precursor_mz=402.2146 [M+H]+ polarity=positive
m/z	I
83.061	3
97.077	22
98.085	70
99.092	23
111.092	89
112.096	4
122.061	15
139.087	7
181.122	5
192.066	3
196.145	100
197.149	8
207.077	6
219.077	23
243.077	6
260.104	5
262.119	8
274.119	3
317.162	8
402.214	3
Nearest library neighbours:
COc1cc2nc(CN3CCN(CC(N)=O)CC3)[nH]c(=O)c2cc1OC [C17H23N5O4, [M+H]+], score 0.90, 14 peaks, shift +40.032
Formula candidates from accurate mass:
C13H33ClN7O3P (+0.6 ppm), C19H32ClN3O4 (-2.0 ppm), C20H27N5O4 (+2.5 ppm), C15H33FN3O6P (-4.4 ppm); 75 CHNOPSFCl formulas within 10 ppm
Molecular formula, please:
C20H27N5O4
Which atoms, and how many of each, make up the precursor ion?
C20H28N5O4+
Proposed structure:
COc1cc2nc(CN3CCN(CC(=O)NC4CC4)CC3)[nH]c(=O)c2cc1OC
Name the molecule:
N-cyclopropyl-2-{4-[(6,7-dimethoxy-4-oxo-3,4-dihydroquinazolin-2-yl)methyl]piperazin-1-yl}acetamide
MS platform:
Bruker timsTOF Pro 2
CE:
40 eV
CCS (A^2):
203.8
